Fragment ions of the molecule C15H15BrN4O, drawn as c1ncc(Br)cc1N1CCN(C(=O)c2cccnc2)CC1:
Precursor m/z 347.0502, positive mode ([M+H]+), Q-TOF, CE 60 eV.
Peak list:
78.034, 100 = C5H4N+; 80.049, 27 = C5H6N+; 105.045, 9 = C6H5N2+; 106.029, 46 = C6H4NO+; 108.044, 39 = C6H6NO+; 119.060, 15 = C7H7N2+; 184.969, 8 = C6H6BrN2+
Collision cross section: 174.7
